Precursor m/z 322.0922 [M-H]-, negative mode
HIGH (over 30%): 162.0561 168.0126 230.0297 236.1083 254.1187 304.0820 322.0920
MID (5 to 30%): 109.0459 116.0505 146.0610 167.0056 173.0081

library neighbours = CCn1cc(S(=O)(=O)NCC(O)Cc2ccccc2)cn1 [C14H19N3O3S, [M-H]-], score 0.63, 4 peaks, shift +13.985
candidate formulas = C16H18FNO3S (+1.0 ppm), C11H19ClFN5OS (+3.7 ppm), C10H20F3NO5S (-6.0 ppm), C16H13N5O3 (-7.3 ppm), C13H22FNO3S2 (-9.4 ppm); 54 CHNOPSFCl formulas within 10 ppm
formula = C16H18FNO3S
fragments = 304.0820 C16H15FNO2S-, 230.0297 C9H9FNO3S-, 168.0126 C7H6NO2S-
smiles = O=S(=O)(Cc1ccccc1F)NCC(O)Cc1ccccc1
name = 1-(2-fluorophenyl)-N-(2-hydroxy-3-phenylpropyl)methanesulfonamide
instrument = Bruker timsTOF Pro 2
collision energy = stepped 20/40/60 eV
ccs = 174.7
